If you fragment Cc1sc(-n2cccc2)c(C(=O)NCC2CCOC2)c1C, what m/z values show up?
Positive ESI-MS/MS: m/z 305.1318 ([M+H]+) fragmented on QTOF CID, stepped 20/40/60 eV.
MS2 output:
110.011/29
115.055/61
116.060/38
117.058/54
130.066/29
131.073/24
132.081/36
134.019/57
142.066/51
143.073/121
149.041/42
161.029/28 = C9H7NS+
176.054/401 = C10H10NS+
178.050/25
204.048/999 = C11H10NOS+
206.046/60
305.132/57 = C16H21N2O2S+
Ion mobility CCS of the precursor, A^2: 168.6
